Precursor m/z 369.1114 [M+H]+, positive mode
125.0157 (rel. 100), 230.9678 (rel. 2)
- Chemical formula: C19H17ClN4O2
- Deduced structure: Cc1ccc(N2C(=O)C3N=NN(Cc4ccc(Cl)cc4)C3C2=O)cc1C
- Instrument: Orbitrap ID-X
- Which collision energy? NCE 30%
